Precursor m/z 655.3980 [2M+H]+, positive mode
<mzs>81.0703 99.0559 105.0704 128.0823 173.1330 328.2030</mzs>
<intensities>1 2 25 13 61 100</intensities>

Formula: C19H25N3O2
Fragments: 328.2030 C19H26N3O2+, 173.1330 C13H17+, 128.0823 C5H10N3O+, 105.0704 C8H9+
Smiles: CCc1nnc(CNC(=O)C2(c3ccccc3C)CCCCC2)o1
Instrument: Bruker timsTOF Pro 2
Collision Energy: 20/40/60 eV combined
Ccs: 251.3
